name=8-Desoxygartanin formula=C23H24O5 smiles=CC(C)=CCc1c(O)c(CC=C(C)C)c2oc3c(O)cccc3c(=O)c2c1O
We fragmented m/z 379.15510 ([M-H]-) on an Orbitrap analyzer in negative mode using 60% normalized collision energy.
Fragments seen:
mz	norm. int.	ion
281.04437	100
335.09155	40
321.07571	39
323.09137	16	C19H15O5-
379.15414	16	C23H23O5-
269.04440	15	C15H9O5-
363.12308	15	C22H19O5-
309.07611	9	C18H13O5-
